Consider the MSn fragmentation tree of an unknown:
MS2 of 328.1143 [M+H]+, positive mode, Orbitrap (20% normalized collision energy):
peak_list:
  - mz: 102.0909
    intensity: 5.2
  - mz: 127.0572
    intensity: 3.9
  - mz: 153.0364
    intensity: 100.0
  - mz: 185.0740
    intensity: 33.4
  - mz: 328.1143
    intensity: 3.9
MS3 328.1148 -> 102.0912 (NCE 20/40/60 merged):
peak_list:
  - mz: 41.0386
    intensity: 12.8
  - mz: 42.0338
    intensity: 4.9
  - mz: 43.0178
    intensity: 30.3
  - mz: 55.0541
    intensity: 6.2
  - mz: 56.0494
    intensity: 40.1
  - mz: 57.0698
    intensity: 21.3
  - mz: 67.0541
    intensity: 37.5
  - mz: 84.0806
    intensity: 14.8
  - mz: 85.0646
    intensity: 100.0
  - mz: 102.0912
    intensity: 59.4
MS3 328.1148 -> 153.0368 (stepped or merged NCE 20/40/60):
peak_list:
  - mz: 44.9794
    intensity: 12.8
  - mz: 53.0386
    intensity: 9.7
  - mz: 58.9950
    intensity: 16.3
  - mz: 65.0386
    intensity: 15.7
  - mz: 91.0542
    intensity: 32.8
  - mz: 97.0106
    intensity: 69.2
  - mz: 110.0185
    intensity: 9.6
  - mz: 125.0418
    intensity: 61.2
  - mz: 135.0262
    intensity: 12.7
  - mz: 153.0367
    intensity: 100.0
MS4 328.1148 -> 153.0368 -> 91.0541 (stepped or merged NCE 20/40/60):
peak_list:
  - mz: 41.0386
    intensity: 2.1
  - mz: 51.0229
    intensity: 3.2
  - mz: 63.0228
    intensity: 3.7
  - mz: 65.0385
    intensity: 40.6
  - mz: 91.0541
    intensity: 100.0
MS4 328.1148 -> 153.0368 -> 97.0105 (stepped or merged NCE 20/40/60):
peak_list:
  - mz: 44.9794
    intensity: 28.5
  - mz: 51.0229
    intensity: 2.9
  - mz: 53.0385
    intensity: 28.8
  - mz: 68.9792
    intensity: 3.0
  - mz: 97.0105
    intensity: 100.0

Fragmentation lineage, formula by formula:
C14H22N3O2S2+ -(C9H10N2OS2)-> C5H12NO+
C14H22N3O2S2+ -(C6H13N3OS)-> C8H9OS+ -(CH2OS)-> C7H7+
C14H22N3O2S2+ -(C6H13N3OS)-> C8H9OS+ -(C3H4O)-> C5H5S+
- Which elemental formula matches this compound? C14H21N3O2S2
- Can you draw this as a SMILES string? CCc1c(C(=O)NNC(=S)NCC2CCCO2)csc1C
